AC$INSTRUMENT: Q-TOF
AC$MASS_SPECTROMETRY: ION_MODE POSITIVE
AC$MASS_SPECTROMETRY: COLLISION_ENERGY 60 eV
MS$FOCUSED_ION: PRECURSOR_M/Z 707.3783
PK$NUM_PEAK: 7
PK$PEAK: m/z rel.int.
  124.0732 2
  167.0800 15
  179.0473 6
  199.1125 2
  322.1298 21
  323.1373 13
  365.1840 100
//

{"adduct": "[2M+Na]+", "formula": "C20H26N2O3", "fragments": "365.1840 C20H26N2NaO3+, 323.1373 C17H20N2NaO3+, 167.0800 C6H12N2NaO2+", "groups": "alcohol; urea; benzene ring; pyrrolidine", "smiles": "CC(C)Oc1ccc2ccccc2c1CNC(=O)N1CCC(C)(O)C1"}
